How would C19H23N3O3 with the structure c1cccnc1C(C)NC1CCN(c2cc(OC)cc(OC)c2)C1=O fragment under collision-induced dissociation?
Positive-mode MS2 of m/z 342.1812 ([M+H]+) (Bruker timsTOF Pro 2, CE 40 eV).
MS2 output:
strong (above 30% of base peak): 166.087 [C9H12NO2+] 106.065 [C7H8N+] | medium (5-30%): 220.098 [C12H14NO3+] 192.102 [C11H14NO2+] 149.108 [C9H13N2+] 78.034 [C5H4N+] | weak (below 5%): 236.115 219.113 [C12H15N2O2+] 179.058 [C9H9NO3+] 138.068
CCS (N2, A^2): 186.6
